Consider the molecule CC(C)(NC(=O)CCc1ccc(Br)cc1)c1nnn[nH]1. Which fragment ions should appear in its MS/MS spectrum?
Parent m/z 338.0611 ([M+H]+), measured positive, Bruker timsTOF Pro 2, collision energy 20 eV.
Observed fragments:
{"Mz": [83.061, 111.067, 128.094, 168.964, 182.981, 210.975, 228.002, 292.044, 338.062], "ab": [7, 43, 100, 6, 24, 6, 43, 2, 19]}
